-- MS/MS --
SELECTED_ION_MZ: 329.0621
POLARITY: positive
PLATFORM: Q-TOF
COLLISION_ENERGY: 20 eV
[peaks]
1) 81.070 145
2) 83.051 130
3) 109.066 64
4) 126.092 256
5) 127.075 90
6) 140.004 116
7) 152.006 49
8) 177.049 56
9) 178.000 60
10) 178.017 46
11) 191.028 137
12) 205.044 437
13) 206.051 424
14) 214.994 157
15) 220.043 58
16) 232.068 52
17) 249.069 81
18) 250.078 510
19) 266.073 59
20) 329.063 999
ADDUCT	[M+H]+
NEUTRAL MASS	328.0551
CANDIDATE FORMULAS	C12H18ClFO5S (+0.2 ppm), C13H16N2O4S2 (-1.0 ppm), C7H15F3N2O7S (-1.2 ppm), C19H6F2N4 (-3.7 ppm), C17H8N6S (+5.2 ppm); 101 CHNOPSFCl formulas within 10 ppm
FORMULA	C13H16N2O4S2
FRAGMENTS	250.078 C12H14N2O2S+; 249.069 C12H13N2O2S+; 214.994 C7H7N2O2S2+; 206.051 C10H10N2OS+; 205.044 C10H9N2OS+; 191.028 C9H7N2OS+; 83.051 C5H7O+; 81.070 C6H9+
SMILES	C1CC(CCc2nc(-c3ccsc3S(C)(=O)=O)no2)CO1
